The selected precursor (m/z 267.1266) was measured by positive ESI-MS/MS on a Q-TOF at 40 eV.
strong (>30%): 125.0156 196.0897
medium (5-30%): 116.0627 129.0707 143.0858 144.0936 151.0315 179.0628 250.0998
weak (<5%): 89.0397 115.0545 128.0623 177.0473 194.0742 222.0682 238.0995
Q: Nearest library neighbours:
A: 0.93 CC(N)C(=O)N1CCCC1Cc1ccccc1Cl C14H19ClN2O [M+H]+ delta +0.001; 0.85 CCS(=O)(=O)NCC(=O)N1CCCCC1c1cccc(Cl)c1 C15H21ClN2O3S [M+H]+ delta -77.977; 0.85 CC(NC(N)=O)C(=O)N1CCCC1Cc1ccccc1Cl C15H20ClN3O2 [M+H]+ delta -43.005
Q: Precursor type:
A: [M+H]+
Q: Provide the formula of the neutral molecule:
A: C14H19ClN2O
Q: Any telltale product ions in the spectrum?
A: 125.0156 = chlorobenzyl
Q: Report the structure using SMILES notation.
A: NCCC(=O)N1CCCC1Cc1ccccc1Cl
